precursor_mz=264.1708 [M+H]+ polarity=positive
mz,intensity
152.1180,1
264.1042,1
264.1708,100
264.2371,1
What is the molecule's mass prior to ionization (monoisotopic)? 263.1634. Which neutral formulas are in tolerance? C14H21N3O2 (+0.6 ppm), C7H21N9S (-2.0 ppm), C11H22FN3O3 (-3.8 ppm); 4 CHNOPSFCl formulas within 5 ppm. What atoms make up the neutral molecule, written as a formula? C14H21N3O2. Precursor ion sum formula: C14H22N3O2+. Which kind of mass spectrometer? Orbitrap ID-X. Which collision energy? 20% (normalized).
